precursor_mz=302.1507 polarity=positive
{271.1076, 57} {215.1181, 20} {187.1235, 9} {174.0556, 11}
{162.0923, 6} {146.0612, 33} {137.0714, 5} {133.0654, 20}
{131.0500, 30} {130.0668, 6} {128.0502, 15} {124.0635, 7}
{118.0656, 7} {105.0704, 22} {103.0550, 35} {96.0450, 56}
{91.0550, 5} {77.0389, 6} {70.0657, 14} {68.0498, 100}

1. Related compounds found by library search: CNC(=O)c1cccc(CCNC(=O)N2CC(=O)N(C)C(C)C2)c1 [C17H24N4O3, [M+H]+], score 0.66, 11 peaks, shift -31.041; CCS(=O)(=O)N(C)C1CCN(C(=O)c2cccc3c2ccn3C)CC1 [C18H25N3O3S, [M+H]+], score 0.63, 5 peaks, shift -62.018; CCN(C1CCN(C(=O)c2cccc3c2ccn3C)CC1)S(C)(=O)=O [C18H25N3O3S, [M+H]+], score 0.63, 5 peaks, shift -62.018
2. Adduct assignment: [M+H]+
3. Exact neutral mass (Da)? 301.1426
4. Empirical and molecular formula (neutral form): C16H19N3O3
5. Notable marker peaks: 70.0657 = pyrrolinium (proline/pyrrolidine immonium)
6. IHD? 9
7. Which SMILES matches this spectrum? CNC(=O)c1cccc(CCN2C(=O)C3CCCN3C2=O)c1
8. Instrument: Bruker timsTOF Pro 2
9. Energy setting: 40 eV
10. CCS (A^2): 165.8
